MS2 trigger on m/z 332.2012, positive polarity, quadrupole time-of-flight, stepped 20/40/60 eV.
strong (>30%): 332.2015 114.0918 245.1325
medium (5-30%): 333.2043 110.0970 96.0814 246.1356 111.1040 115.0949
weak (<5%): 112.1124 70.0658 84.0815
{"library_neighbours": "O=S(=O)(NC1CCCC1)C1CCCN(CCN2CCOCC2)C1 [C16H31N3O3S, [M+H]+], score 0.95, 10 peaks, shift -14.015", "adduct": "[M+H]+", "formula": "C15H29N3O3S", "fragments": "245.1325 C11H21N2O2S+; 114.0918 C6H12NO+; 112.1124 C7H14N+; 110.0970 C7H12N+; 96.0814 C6H10N+; 84.0815 C5H10N+; 70.0658 C4H8N+", "smiles": "O=S(=O)(C1CCN(CCN2CCOCC2)CC1)N1CCCC1"}
